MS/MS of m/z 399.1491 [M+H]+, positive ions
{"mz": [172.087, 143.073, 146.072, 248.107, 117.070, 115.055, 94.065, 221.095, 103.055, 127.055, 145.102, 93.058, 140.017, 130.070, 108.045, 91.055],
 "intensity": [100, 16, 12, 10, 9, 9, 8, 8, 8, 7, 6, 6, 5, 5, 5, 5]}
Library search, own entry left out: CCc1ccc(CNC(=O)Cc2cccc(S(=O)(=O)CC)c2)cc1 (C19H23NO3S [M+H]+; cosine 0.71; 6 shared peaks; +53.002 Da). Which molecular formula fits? C20H22N4O3S. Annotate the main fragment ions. 172.087 C10H10N3+; 117.070 C9H9+; 94.065 C6H8N+. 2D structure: CCCc1ccc(-c2cc(NS(=O)(=O)c3ccc(NC(C)=O)cc3)[nH]n2)cc1. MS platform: Bruker timsTOF Pro 2. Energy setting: 60 eV. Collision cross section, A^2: 209.0.
